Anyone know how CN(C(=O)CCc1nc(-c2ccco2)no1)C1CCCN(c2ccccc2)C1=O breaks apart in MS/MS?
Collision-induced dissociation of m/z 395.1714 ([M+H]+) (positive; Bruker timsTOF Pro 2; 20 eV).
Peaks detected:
120.044:27[C7H6NO+] 146.097:75[C10H12N+] 163.051:281[C8H7N2O2+] 191.046:252[C9H7N2O3+] 205.134:999[C12H17N2O+] 241.134:83[C15H17N2O+] 287.140:784 395.173:732[C21H23N4O4+]
CCS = 185.3
